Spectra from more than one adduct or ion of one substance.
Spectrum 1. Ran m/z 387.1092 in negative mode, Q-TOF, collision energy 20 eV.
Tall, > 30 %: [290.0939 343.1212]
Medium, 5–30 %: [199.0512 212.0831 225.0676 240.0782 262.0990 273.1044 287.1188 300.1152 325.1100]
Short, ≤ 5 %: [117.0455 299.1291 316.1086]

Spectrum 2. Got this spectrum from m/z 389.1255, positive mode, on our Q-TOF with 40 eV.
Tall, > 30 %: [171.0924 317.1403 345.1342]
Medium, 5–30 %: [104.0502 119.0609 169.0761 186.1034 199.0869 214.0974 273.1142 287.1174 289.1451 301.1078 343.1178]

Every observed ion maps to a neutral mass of 388.1165 from 387.1092 as [M-H]-, 388.1182 from 389.1255 as [M+H]+.
FORMULA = C21H16N4O4
FRAGMENTS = from the [M+H]+ precursor, 345.1342 C20H17N4O2+, 343.1178 C20H15N4O2+, 317.1403 C19H17N4O+, 289.1451 C18H17N4+, 214.0974 C12H12N3O+
SMILES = OC(=O)C12CCC(=O)N1c1c(C)cccc1-c1nc(=O)c(-c3ccccc3)nn12
